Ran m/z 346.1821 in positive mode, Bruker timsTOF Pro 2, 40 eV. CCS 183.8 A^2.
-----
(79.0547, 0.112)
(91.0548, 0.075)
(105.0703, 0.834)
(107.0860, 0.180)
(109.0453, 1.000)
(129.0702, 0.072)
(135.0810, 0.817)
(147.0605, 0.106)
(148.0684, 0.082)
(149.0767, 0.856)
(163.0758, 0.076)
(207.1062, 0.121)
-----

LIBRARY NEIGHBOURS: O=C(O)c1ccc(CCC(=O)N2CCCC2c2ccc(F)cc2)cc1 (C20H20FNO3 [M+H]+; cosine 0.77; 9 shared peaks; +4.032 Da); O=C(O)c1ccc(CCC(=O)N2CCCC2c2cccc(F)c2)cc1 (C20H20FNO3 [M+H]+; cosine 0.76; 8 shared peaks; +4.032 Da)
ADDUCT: [M+H]+
NEUTRAL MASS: 345.1740
FORMULA: C20H24FNO3
FRAGMENTS: 207.1062 C12H14FNO+; 149.0767 C10H10F+; 109.0453 C7H6F+; 107.0860 C8H11+; 105.0703 C8H9+
DIAGNOSTIC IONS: 109.0453 = fluorobenzyl; 91.0548 = benzyl/tropylium
GROUPS: amide, alcohol, benzene ring, aryl fluoride
SMILES: c1cc(CC(CO)CNC(=O)COc2cc(C)cc(C)c2)ccc1F
